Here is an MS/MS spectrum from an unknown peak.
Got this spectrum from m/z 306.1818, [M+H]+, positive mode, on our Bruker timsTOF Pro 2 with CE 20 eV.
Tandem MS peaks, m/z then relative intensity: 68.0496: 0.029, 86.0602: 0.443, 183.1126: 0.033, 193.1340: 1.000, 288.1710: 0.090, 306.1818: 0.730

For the [M+H]+ case the neutral comes to 306.1818 - 1.0073 = 305.1745 Da.
Entry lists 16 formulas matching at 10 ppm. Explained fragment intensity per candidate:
C16H23N3O3 +1.9 ppm, 100%
C10H24N7O2P +5.3 ppm, 100%
C9H20FN9O2 +7.0 ppm, 94%
Tied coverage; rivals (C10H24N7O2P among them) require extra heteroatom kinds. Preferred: C16H23N3O3, +1.9 ppm, RDBE 7.
With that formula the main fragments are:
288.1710 C16H22N3O2+, loss of water (H2O)
193.1340 C11H17N2O+, loss of C5H7NO2
183.1126 C9H15N2O2+, loss of C7H9NO
86.0602 C4H8NO+, loss of C12H16N2O2
Product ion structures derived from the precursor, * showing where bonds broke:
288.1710 *C1CNC(C(=O)N2CCN(c3ccccc3OC)CC2)C1
193.1340 *N1CCN(c2ccccc2OC)CC1
183.1126 *CCN(CC*)C(=O)C1CC(O)CN1
86.0602 *C1CC(O)CN1
The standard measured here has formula C16H23N3O3 and structure COc1ccccc1N1CCN(C(=O)C2CC(O)CN2)CC1.
